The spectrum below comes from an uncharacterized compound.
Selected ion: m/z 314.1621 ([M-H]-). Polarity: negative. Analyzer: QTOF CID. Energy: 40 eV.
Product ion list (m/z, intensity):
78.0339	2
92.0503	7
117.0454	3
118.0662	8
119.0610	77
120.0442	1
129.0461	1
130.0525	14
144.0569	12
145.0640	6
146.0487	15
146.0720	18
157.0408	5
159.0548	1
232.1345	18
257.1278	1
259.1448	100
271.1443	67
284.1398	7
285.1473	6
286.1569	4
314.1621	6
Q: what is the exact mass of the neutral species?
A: 315.1695
Q: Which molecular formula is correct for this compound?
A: C16H21N5O2
Q: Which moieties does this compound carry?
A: amide, benzene ring
Q: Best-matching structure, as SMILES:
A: O1CCC(CCC(=O)Nc2ccc(Cc3nnn[nH]3)cc2)CC1
